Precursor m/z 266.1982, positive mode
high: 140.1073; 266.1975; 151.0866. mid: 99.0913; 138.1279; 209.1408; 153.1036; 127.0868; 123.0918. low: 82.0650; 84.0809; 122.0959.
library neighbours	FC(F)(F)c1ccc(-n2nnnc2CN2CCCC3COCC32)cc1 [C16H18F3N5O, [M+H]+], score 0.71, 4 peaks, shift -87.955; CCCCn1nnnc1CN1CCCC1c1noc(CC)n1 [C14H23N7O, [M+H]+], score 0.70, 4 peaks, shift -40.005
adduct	[M+H]+
neutral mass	265.1903
candidate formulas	C13H23N5O (+2.5 ppm), C11H28N3O2P (-3.7 ppm), C12H28ClN3O (-4.4 ppm), C12H27NO5 (+7.5 ppm); 5 CHNOPSFCl formulas within 10 ppm
formula	C13H23N5O
precursor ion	C13H24N5O+
fragments	209.1408 C10H17N4O+, 151.0866 C8H11N2O+, 127.0868 C6H11N2O+, 123.0918 C7H11N2+, 99.0913 C5H11N2+, 84.0809 C5H10N+, 82.0650 C5H8N+
smiles	CC(C)CCn1cc(C(=O)N2CCNC(C)C2)nn1
instrument	Bruker timsTOF Pro 2
collision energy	20 eV
ccs	174.2
